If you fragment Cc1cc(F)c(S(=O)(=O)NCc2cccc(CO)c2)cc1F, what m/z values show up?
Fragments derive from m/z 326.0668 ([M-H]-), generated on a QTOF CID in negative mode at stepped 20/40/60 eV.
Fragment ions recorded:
63.962; 27 = O2S-
64.970; 57 = HO2S-
87.024; 23 = C7H3-
107.030; 220 = C7H4F-
108.038; 119 = C7H5F-
109.046; 143 = C7H6F-
124.033; 32
127.036; 209 = C7H5F2-
142.048; 80
172.000; 127 = C7H5FO2S-
173.008; 250 = C7H6FO2S-
190.999; 41 = C7H5F2O2S-
212.089; 165
242.099; 103
276.051; 23
306.061; 109 = C15H13FNO3S-
326.067; 999 = C15H14F2NO3S-
Collision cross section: 171.5
